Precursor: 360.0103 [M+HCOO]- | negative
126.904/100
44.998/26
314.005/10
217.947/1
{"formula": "C12H14INO", "diagnostic_ions": "126.904 = iodide", "name": "N-(4-iodophenyl)cyclopentanecarboxamide", "smiles": "O=C(Nc1ccc(I)cc1)C1CCCC1", "instrument": "Orbitrap ID-X", "collision_energy": "NCE 60"}
